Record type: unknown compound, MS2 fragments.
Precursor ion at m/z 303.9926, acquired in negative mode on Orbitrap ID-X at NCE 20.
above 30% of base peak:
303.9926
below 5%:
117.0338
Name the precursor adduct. [M-H]-. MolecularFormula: C15H9Cl2NO2. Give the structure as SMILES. O=c1cc(Nc2cc(Cl)cc(Cl)c2)c2ccccc2o1.
